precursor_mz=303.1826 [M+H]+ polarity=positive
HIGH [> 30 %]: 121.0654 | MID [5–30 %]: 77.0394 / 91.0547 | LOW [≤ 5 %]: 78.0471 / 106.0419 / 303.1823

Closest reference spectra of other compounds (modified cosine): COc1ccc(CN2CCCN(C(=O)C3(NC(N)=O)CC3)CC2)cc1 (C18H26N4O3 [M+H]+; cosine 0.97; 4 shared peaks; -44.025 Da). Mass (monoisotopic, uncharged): 302.1743. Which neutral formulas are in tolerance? C16H22N4O2 (+3.5 ppm), C13H26N4O2S (-7.7 ppm), C11H20F2N8 (-8.5 ppm); 18 CHNOPSFCl formulas within 10 ppm. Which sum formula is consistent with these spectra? C16H22N4O2. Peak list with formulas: 121.0654 C8H9O+; 91.0547 C7H7+; 78.0471 C6H6+; 77.0394 C6H5+. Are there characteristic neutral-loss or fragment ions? 121.0654 = methoxybenzyl; 91.0547 = benzyl/tropylium; 77.0394 = phenyl. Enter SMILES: COc1ccc(CN2CCCN(c3nnc(C)o3)CC2)cc1. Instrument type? Bruker timsTOF Pro 2. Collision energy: stepped 20/40/60 eV.
